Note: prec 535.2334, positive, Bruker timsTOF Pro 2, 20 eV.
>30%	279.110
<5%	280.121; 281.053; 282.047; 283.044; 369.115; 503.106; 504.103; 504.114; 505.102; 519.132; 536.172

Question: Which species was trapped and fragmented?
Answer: [2M+Na]+
Question: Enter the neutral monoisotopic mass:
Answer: 256.1212
Question: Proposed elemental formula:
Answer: C15H16N2O2
Question: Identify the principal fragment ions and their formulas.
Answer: 279.110 C15H16N2NaO2+
